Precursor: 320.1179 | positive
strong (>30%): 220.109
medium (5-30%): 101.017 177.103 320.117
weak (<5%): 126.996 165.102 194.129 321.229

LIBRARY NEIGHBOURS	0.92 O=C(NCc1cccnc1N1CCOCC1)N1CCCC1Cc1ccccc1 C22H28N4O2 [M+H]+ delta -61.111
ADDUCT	[M+H]+
FORMULA	C14H17N5O2S
SMILES	O=C(NCc1cccnc1N1CCOCC1)Nc1nccs1
INSTRUMENT	Bruker timsTOF Pro 2
COLLISION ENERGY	20 eV
CCS	171.3
